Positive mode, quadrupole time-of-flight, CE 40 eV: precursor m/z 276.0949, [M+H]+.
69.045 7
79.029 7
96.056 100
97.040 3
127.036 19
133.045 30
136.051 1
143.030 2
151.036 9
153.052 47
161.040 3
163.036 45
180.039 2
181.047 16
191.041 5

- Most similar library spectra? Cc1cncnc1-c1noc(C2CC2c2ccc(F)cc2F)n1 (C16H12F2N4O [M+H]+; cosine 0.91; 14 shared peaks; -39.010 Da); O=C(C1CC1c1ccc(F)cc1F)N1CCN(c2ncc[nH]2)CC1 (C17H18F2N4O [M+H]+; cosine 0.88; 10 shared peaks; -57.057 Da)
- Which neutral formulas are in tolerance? C9H17N5OS2 (+0.6 ppm), C14H11F2N3O (+2.2 ppm), C9H11F6N3 (+6.9 ppm); 27 CHNOPSFCl formulas within 10 ppm
- MolecularFormula: C14H11F2N3O
- What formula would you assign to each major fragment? 163.036 C10H5F2+, 153.052 C9H7F2+, 133.045 C9H6F+, 127.036 C7H5F2+, 96.056 C4H6N3+
- Which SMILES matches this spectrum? O=C(Nc1cnccn1)C1CC1c1ccc(F)cc1F
- Any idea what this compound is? 2-(2,4-difluorophenyl)-N-(pyrazin-2-yl)cyclopropane-1-carboxamide
